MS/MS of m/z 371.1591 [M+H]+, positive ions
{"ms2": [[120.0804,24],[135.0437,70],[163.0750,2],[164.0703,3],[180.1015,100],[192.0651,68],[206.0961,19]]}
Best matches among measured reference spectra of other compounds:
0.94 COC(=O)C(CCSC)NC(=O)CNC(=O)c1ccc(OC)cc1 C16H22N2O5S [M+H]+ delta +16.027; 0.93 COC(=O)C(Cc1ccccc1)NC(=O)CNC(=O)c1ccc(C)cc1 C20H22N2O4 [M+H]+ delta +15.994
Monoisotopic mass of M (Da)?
370.1529
Formula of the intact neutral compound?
C20H22N2O5
Annotated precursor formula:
C20H23N2O5+
Give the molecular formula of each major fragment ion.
192.0651 C10H10NO3+, 180.1015 C10H14NO2+, 135.0437 C8H7O2+
Top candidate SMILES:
C(=O)(NCC(=O)NC(Cc1ccccc1)C(=O)OC)c1ccc(OC)cc1
Instrument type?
Orbitrap ID-X
Collision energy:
20% (normalized)
